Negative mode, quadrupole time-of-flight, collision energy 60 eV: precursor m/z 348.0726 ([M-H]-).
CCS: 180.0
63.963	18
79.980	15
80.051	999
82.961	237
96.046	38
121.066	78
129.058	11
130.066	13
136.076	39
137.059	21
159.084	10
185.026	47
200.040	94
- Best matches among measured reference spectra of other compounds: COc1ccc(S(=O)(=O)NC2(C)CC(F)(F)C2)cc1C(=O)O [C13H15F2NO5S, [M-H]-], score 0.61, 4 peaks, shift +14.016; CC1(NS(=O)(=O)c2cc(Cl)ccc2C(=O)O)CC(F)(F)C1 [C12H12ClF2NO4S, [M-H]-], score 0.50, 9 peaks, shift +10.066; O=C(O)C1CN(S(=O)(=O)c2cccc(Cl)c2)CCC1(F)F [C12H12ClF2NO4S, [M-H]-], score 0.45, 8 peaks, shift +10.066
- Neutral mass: 349.0796
- Which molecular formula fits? C14H17F2NO5S
- Report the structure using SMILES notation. COCc1cc(C(=O)O)cc(S(=O)(=O)NC2(C)CC(F)(F)C2)c1
- Compound: 3-[(3,3-difluoro-1-methylcyclobutyl)sulfamoyl]-5-(methoxymethyl)benzoic acid
